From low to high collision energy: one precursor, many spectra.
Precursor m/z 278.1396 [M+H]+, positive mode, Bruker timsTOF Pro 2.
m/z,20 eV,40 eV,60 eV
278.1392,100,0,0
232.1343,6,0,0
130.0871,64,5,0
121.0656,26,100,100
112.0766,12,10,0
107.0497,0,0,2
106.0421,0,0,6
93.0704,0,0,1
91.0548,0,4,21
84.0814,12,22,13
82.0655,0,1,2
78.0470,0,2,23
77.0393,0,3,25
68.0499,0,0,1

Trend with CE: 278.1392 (C15H20NO4+) dominant early, 121.0656 (C8H9O+) dominant late.
FORMULA	C15H19NO4
SMILES	COc1ccc(CC(=O)N2CCC(C)(C(=O)O)C2)cc1
